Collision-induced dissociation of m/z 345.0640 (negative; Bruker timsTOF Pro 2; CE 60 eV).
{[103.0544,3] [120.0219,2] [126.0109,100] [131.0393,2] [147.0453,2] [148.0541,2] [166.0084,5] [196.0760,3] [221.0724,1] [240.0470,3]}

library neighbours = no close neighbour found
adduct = [M-H]-
formula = C17H15ClN2O4
fragments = 166.0084 C8H5ClNO-; 126.0109 C6H5ClN-; 103.0544 C8H7-
smiles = NC(=O)c1cc(NC(=O)CCc2ccc(C(=O)O)cc2)ccc1Cl
